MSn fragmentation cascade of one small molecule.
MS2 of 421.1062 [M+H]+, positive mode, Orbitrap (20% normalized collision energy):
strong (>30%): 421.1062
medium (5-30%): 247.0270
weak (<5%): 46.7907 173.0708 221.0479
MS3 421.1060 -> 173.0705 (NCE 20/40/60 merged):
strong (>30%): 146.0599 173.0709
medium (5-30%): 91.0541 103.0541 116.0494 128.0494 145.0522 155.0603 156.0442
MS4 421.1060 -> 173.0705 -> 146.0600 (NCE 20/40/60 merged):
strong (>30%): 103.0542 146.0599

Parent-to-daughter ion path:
C22H18ClN4O3+ -(C12H9ClN2O2)-> C10H9N2O+ -(CHN)-> C9H8NO+
What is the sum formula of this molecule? C22H17ClN4O3
Which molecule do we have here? N-[3-chloro-4-(pyridin-4-yloxy)phenyl]-2-(3-methyl-4-oxo-3,4-dihydrophthalazin-1-yl)acetamide
Report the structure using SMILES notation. Cn1nc(CC(=O)Nc2ccc(Oc3ccncc3)c(Cl)c2)c2ccccc2c1=O
